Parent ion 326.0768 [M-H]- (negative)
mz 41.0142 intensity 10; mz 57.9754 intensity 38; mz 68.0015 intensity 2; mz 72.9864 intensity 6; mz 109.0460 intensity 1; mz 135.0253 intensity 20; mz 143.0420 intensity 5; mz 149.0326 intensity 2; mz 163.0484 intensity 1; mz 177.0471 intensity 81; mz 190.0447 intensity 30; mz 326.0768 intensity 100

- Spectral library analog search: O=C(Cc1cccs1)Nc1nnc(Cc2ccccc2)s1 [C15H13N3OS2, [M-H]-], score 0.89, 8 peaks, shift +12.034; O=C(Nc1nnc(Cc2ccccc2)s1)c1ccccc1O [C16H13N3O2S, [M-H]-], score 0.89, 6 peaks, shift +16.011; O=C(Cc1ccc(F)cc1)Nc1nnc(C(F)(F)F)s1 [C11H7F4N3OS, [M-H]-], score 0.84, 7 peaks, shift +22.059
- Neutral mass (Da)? 327.0842
- Possible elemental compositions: C17H14FN3OS (-0.3 ppm), C11H19ClF5NS (-1.9 ppm), C14H12F3N3O3 (+3.1 ppm); 35 CHNOPSFCl formulas within 5 ppm
- Neutral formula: C17H14FN3OS
- Which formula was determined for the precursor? C17H13FN3OS-
- Putative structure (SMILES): c1ccc(C)c(-c2nnc(NC(=O)Cc3ccc(F)cc3)s2)c1
- Which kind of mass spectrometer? Orbitrap ID-X
- Collision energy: stepped or merged NCE 20/45/60
